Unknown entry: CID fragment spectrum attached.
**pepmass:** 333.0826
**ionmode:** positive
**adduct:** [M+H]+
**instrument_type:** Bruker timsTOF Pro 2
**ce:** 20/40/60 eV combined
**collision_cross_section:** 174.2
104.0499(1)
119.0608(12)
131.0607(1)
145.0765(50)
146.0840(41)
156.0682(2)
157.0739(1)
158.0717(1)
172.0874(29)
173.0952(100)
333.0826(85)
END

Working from [M+H]+: M = 333.0826 - 1.0073 = 332.0753 Da.
Entry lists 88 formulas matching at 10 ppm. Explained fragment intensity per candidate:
C14H12N4O6 -1.1 ppm, 100%
C15H13FN4O2S +3.0 ppm, 100%
C12H12ClF3N6 -3.3 ppm, 100%
C11H13FN4O7 -4.5 ppm, 100%
On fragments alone C15H13FN4O2S and C14H12N4O6 are a draw. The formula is C15H13FN4O2S (+3.0 ppm, RDBE 11).
Reading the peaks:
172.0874 C10H10N3+, loss of C5H4FNO2S
145.0765 C9H9N2+, loss of C6H5FN2O2S
On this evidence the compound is 5-fluoro-N-[3-(1-methyl-1H-imidazol-2-yl)phenyl]pyridine-3-sulfonamide (C15H13FN4O2S), SMILES Cn1ccnc1-c1cccc(NS(=O)(=O)c2cncc(F)c2)c1.
